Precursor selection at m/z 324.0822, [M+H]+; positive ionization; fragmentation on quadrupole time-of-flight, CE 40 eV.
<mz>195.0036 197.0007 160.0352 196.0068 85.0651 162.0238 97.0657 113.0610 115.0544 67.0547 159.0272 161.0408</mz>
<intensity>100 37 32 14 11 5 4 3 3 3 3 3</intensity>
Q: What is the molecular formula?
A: C16H18ClNO2S
Q: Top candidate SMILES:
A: c1cc2sc(CNC(=O)C3CCOCC3)c(C)c2cc1Cl
